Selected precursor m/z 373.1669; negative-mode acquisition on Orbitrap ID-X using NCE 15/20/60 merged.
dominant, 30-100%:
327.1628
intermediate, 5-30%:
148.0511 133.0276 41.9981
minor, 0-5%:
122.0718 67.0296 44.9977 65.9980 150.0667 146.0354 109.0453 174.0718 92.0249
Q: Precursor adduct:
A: [M+HCOO]-
Q: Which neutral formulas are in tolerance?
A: C13H30ClN2O3P (+1.3 ppm), C8H19F3N10O (-2.6 ppm), C18H21FN4O (-3.8 ppm); 22 CHNOPSFCl formulas within 5 ppm
Q: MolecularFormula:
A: C18H21FN4O
Q: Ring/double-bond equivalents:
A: 10
Q: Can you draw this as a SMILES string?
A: c1(F)ccc(CC2CCN(C(=O)Nc3cnc(CC)nc3)C2)cc1
Q: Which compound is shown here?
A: N-(2-ethylpyrimidin-5-yl)-3-[(4-fluorophenyl)methyl]pyrrolidine-1-carboxamide
